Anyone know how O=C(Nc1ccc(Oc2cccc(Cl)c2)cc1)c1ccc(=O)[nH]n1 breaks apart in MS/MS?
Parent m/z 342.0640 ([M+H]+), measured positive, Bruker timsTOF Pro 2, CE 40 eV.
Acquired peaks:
**> 30 %** 123.0192 [C5H3N2O2+] / 95.0242 [C4H3N2O+] / 324.0545 [C17H11ClN3O2+]
**5–30 %** 218.0372 [C12H9ClNO+] / 168.0572 / 163.0318 / 175.0313 [C11H8Cl+]
CCS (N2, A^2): 188.2
